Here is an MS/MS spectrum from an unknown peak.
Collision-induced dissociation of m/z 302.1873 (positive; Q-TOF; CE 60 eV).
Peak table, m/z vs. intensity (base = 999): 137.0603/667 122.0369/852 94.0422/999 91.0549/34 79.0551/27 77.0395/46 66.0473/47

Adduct [M+H]+ -> M = 302.1873 - 1.0073 = 301.1800 Da
Taking C17H23N3O2 from the 16 candidates at 10 ppm (+3.3 ppm error, RDBE 8).
Fragment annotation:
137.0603 C8H9O2+, loss of C9H15N3
91.0549 C7H7+, loss of C10H17N3O2; benzyl/tropylium
77.0395 C6H5+, loss of C11H19N3O2; phenyl
66.0473 C5H6+, loss of C12H18N3O2
Likely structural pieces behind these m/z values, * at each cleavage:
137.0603 *Cc1ccc(OC)c(O)c1
Output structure COc1ccc(CNc2cnn(C3CCCC3)c2C)cc1O, formula C17H23N3O2.
